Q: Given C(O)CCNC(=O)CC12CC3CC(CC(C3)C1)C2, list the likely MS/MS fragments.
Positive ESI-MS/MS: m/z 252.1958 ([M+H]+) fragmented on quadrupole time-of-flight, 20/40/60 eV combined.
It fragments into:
[
76.0757 -- 31
77.0386 -- 8
79.0543 -- 11
81.0701 -- 5
91.0543 -- 5
93.0701 -- 15
107.0859 -- 10
135.1174 -- 100
149.1331 -- 7
177.1280 -- 6
234.1860 -- 2
235.1701 -- 3
252.1963 -- 45
]
